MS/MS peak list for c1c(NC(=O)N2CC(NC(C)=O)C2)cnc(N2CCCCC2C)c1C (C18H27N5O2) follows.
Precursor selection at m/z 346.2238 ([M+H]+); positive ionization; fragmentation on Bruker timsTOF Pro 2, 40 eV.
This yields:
m=232.145 h=100
m=162.067 h=38
m=150.067 h=20
m=230.130 h=5
Ion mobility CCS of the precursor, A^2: 193.9
